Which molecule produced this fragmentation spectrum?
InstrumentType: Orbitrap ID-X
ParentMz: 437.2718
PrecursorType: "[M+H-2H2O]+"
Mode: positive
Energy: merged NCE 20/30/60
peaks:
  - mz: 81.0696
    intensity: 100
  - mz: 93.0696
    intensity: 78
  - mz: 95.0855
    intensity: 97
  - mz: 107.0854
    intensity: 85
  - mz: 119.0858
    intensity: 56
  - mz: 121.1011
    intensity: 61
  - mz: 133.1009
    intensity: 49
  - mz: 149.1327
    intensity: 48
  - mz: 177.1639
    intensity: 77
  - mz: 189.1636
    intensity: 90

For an [M+H-2H2O]+ ion, the uncharged species has mass 437.2718 + 35.0139 = 472.2857 Da.
We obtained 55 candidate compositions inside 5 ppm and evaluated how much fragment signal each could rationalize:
C28H41ClN2O2 0.0 ppm, 100%
C25H44O6S -0.4 ppm, 100%
C18H36N10O5 -2.9 ppm, 100%
Fragment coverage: C25H44O6S equals C18H36N10O5. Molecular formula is C25H44O6S (-0.4 ppm, RDBE 4).
Working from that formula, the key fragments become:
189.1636 C14H21+, loss of C11H20O4S
177.1639 C13H21+, loss of C12H20O4S
133.1009 C10H13+, loss of C15H28O4S
121.1011 C9H13+, loss of C16H28O4S
119.0858 C9H11+, loss of C16H30O4S
107.0854 C8H11+, loss of C17H30O4S
95.0855 C7H11+, loss of C18H30O4S
93.0696 C7H9+, loss of C18H32O4S
81.0696 C6H9+, loss of C19H32O4S
Record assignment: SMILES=CCC1C(O)C2C3CCC(C(C)CCOS(=O)(=O)O)C3(C)CCC2C2(C)CCC(O)CC12; formula=C25H44O6S
